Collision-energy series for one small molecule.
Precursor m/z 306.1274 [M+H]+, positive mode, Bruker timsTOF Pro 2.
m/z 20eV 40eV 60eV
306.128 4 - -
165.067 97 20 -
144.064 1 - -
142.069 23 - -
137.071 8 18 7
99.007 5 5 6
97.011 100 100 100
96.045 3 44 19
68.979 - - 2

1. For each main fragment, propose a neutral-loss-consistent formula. 165.067 C8H9N2O2+, 142.069 C7H12NS+, 137.071 C7H9N2O+, 97.011 C5H5S+, 96.045 C5H6NO+
2. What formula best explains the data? C15H19N3O2S
3. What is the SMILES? CCN(Cc1cccs1)C(=O)Cc1c(C)nc(C)[nH]c1=O
